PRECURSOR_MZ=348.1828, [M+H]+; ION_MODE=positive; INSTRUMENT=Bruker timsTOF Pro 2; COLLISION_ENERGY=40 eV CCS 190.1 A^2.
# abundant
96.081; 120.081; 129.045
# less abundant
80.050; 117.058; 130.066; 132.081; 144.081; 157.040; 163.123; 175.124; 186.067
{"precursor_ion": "C20H22N5O+", "formula": "C20H21N5O", "groups": "amide; tertiary amine; benzene ring; pyridine; pyrrolidine", "smiles": "CN1CCC(CNC(=O)c2cnc3ccccc3n2)C1c1cccnc1"}
